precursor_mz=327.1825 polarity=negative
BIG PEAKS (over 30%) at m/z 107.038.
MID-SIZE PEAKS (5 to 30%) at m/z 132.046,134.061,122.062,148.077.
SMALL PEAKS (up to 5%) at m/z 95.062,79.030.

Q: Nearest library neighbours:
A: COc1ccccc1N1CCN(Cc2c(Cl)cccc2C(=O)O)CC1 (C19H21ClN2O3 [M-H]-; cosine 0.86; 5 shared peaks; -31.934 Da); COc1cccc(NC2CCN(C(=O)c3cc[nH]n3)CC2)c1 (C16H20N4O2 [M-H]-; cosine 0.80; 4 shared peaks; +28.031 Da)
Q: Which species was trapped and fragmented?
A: [M-H]-
Q: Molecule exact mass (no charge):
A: 328.1899
Q: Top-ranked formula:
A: C18H24N4O2
Q: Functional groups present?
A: amide; methoxy; aniline nitrogen; benzene ring; piperidine; pyrazole
Q: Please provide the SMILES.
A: COc1cccc(NC2CCN(C(=O)c3n[nH]c(C)c3C)CC2)c1
Q: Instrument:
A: Bruker timsTOF Pro 2
Q: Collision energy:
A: 60 eV
Q: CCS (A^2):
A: 181.6
